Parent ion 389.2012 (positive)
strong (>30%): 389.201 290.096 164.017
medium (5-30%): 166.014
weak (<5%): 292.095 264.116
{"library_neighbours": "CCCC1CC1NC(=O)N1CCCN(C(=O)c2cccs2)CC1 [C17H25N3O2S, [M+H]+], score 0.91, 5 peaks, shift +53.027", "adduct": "[M+H]+", "candidate_formulas": "C14H27F3N4O5 (+1.5 ppm), C20H28N4O2S (+1.6 ppm), C15H28F4N4OS (+5.0 ppm), C15H26ClFN8O (+9.6 ppm); 83 CHNOPSFCl formulas within 10 ppm", "formula": "C20H28N4O2S", "rdbe": "9", "smiles": "O=C(NC1CCCCC1)NC1CCN(Cc2cnc(-c3ccco3)s2)CC1", "instrument": "Bruker timsTOF Pro 2", "collision_energy": "20 eV", "ccs": "199.2"}
